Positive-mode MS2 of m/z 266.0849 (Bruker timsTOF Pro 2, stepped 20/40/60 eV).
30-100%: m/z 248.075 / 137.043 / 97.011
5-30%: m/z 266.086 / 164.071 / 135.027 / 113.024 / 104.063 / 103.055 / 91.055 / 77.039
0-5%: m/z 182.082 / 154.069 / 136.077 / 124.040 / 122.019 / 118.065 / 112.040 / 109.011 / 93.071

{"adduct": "[M+H]+", "neutral_mass": "265.0773", "precursor_ion": "C13H16NO3S+", "fragments": "248.075 C13H14NO2S+, 164.071 C9H10NO2+, 137.043 C8H9S+, 135.027 C8H7S+, 97.011 C5H5S+", "neutral_losses": "H2O (water) to 248.075", "formula": "C13H15NO3S", "rdbe": "7", "groups": "carboxylic acid; amide; pyrrolidine; thiophene", "smiles": "O=C(O)C1CC1C(=O)N1CCCC1c1ccsc1"}
